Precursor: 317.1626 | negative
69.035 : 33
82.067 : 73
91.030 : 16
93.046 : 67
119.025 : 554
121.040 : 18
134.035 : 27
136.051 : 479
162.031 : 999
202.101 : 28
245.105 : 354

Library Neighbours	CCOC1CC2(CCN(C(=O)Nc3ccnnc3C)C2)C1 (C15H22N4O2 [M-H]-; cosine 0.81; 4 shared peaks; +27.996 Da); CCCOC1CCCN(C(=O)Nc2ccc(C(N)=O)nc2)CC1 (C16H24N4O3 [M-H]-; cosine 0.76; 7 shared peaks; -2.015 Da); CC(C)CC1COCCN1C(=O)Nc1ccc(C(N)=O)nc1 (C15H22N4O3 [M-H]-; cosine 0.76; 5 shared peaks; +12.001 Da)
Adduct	[M-H]-
Candidate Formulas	C16H22N4O3 (+2.2 ppm), C15H27ClN2O3 (-3.6 ppm), C10H24F2N4O5 (-5.0 ppm), C10H23N8O2P (+5.4 ppm); 24 CHNOPSFCl formulas within 10 ppm
Formula	C16H22N4O3
Precursor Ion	C16H21N4O3-
Smiles	NC(=O)c1ccc(NC(=O)N2CCCC(OCC3CC3)C2)cn1
Name	5-{[3-(cyclopropylmethoxy)piperidine-1-carbonyl]amino}pyridine-2-carboxamide
Instrument	Bruker timsTOF Pro 2
Collision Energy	40 eV
Ccs	183.3
